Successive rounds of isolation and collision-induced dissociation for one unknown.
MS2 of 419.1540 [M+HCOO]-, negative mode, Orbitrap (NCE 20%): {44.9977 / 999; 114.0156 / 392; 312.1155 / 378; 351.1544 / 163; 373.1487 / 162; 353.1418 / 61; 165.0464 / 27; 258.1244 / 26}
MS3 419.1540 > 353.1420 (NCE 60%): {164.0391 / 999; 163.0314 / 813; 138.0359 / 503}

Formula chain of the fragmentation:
C20H21F2N4O4- -(CH3FO2)-> C19H18FN4O2-
Best-fit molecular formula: C19H20F2N4O2. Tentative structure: CC(NC(=O)N1CC2CC(C1)c1cccc(=O)n1C2)c1c(F)cncc1F.
